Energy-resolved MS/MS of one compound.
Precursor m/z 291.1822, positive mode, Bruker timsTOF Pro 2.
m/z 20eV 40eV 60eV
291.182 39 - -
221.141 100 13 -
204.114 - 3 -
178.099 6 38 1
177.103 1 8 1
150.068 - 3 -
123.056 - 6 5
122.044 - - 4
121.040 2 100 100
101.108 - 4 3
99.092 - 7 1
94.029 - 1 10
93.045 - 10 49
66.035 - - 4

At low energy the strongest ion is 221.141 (C11H17N4O+), but at high energy 121.040 (C6H5N2O+) outgrows it.
adduct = [M+H]+
fragments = 221.141 C11H17N4O+, 178.099 C9H12N3O+, 121.040 C6H5N2O+, 93.045 C5H5N2+
formula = C15H22N4O2
smiles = Cc1ncncc1C(=O)N1CCCN(C(=O)C(C)C)CC1
